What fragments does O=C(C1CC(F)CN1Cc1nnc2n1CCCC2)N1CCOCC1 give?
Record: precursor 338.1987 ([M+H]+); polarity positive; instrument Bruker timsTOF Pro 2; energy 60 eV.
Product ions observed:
minor (≤ 5 %)	70.066; 72.082; 80.051; 93.058
intermediate (5–30 %)	82.066; 102.072
dominant (> 30 %)	100.076; 136.088
Collision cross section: 180.8
